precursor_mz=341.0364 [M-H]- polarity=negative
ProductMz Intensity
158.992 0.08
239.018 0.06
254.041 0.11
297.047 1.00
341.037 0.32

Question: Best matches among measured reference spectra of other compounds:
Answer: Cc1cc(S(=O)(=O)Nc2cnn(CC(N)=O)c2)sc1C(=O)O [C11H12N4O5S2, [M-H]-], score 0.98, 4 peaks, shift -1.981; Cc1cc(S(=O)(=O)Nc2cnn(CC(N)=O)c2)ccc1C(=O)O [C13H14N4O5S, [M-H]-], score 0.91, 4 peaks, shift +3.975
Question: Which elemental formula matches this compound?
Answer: C12H11FN4O5S
Question: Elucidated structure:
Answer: NC(=O)Cn1cc(NS(=O)(=O)c2cc(F)cc(C(=O)O)c2)cn1
Question: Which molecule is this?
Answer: 3-{[1-(carbamoylmethyl)-1H-pyrazol-4-yl]sulfamoyl}-5-fluorobenzoic acid
Question: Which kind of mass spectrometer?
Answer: Bruker timsTOF Pro 2
Question: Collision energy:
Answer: 20 eV
Question: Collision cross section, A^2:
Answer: 164.2
